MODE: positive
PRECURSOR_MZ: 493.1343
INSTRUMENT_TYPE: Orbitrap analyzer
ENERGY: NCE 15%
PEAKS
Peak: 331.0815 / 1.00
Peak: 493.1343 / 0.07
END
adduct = [M+H]+
candidate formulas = C23H24O12 (+0.5 ppm), C12H23ClF6N8O2S (+2.6 ppm), C20H24N6O5S2 (+4.2 ppm); 239 CHNOPSFCl formulas within 5 ppm
formula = C23H24O12
neutral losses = C6H10O5 (an anhydrohexose) to 331.0815
class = Flavonoid glycosides
np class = Shikimates and Phenylpropanoids / Flavonoids
smiles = COc1cc(-c2cc(=O)c3c(O)c(OC)c(OC4OC(CO)C(O)C(O)C4O)cc3o2)ccc1O
name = jaceoside
reported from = Centaurea virgata, Centaurea kilaea, Centaurea jacea, among others
